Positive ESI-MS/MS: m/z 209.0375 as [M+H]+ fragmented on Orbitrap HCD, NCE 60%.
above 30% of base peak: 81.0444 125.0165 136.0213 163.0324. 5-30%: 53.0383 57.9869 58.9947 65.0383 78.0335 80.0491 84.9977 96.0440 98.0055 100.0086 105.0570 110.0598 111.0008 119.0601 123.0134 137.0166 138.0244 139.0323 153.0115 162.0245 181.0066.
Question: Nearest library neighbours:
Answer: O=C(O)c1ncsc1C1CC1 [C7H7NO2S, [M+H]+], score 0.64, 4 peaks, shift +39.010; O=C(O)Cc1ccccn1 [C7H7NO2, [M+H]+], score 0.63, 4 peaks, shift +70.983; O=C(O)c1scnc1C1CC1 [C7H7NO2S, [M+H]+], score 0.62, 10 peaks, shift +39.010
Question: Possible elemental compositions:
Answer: C9H8N2O2S (-2.0 ppm), C6H6F2N2O4 (+3.2 ppm), C7H2F2N6 (-3.3 ppm), C9H5F5 (-4.4 ppm); 6 CHNOPSFCl formulas within 5 ppm
Question: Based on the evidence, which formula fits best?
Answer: C9H8N2O2S
Question: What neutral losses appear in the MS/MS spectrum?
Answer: C2H4 (ethylene) to 181.0066, CH2O2 (formic acid (or H2O + CO)) to 163.0324
Question: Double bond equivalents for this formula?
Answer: 7
Question: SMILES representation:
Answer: OC(=O)c1c(C2CC2)nc2sccn12
Question: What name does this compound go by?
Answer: 6-cyclopropylimidazo[2,1-b][1,3]thiazole-5-carboxylic acid
